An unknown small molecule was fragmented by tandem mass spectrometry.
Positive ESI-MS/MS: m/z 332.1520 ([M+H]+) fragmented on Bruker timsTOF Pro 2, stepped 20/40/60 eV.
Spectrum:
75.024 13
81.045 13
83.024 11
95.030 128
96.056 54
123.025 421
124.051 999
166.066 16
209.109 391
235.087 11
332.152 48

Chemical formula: C16H18FN5O2
2D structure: Cn1nccc1NC(=O)N1CCN(C(=O)c2ccc(F)cc2)CC1
